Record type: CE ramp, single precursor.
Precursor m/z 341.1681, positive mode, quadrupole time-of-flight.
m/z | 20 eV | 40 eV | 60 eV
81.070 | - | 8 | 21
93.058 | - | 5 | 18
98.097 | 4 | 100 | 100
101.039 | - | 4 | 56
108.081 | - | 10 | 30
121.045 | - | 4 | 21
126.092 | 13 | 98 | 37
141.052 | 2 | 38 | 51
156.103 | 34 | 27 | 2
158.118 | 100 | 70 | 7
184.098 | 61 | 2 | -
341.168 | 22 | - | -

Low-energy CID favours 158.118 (C8H16NO2+), whereas high-energy CID favours 98.097 (C6H12N+).
adduct	[M+H]+
fragments	184.098 C9H14NO3+, 158.118 C8H16NO2+, 156.103 C8H14NO2+, 141.052 C8H7F2+, 126.092 C7H12NO+, 121.045 C8H6F+, 98.097 C6H12N+, 93.058 C6H7N+
formula	C17H22F2N2O3
name	methyl 1-{[1-(2,3-difluorophenyl)ethyl]carbamoyl}-3-methylpiperidine-4-carboxylate
smiles	COC(=O)C1CCN(C(=O)NC(C)c2cccc(F)c2F)CC1C
